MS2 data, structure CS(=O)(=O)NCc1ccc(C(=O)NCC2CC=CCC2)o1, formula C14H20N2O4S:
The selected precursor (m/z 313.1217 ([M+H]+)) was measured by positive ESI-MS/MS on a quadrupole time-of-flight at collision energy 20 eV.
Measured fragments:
313.122 82
231.044 52
219.044 25
218.117 5
206.118 10
204.014 6
202.017 100
112.040 6
95.086 18
